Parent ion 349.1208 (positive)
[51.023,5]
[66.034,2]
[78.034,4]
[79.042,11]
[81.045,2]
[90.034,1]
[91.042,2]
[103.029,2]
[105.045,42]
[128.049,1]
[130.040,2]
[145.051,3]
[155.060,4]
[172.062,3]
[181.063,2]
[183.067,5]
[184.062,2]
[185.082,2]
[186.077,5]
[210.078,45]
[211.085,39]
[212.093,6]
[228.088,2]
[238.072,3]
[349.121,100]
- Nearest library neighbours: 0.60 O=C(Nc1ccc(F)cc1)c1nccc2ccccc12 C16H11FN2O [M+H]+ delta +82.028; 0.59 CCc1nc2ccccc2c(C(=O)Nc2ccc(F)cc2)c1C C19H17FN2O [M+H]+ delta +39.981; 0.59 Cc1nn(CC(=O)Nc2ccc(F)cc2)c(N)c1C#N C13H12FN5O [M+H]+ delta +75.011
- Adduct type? [M+H]+
- Candidate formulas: C18H13FN6O (+0.1 ppm), C11H21N6O3PS (+0.5 ppm), C10H23ClFN4O4P (+1.7 ppm), C9H19ClF2N6O4 (+3.1 ppm), C17H17FN2O5 (+3.9 ppm); 48 CHNOPSFCl formulas within 5 ppm
- Molecular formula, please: C18H13FN6O
- Major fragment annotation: 212.093 C11H10N5+, 210.078 C11H8N5+, 78.034 C5H4N+
- How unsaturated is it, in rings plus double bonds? 15
- Predicted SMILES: Cc1c(C(=O)Nc2ccc(F)cc2)cnc2nc(-c3cccnc3)nn12
- Instrument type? Orbitrap ID-X, MSn scans merged into one pseudo-MS2
- Collision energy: NCE 20/40/60 merged
